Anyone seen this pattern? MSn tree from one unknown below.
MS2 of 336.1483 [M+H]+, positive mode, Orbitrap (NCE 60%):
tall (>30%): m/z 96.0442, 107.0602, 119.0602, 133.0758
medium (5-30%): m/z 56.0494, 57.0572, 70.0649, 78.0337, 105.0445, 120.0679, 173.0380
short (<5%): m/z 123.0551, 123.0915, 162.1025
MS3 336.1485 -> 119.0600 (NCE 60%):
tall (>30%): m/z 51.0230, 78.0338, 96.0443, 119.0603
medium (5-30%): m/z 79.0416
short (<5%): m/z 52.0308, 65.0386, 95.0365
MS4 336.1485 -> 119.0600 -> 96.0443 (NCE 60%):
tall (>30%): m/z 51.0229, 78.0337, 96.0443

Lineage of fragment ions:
C15H22N5O2S+ -(C8H15N3O2S)-> C7H7N2+
1. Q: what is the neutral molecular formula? C15H21N5O2S
2. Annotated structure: Cc1nn(C)c(C)c1S(=O)(=O)N(C)C1CN(c2ccccn2)C1
